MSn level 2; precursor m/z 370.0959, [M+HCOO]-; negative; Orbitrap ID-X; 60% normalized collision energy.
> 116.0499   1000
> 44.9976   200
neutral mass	325.0982
formula	C18H16ClN3O
fragments	116.0499 C8H6N-
groups	amide; benzene ring; pyrazole; aryl chloride
smiles	Cc1cc(C(=O)NCc2ccc(Cl)cc2)n(-c2ccccc2)n1
name	N-[(4-CHLOROPHENYL)METHYL]-3-METHYL-1-PHENYL-1H-PYRAZOLE-5-CARBOXAMIDE
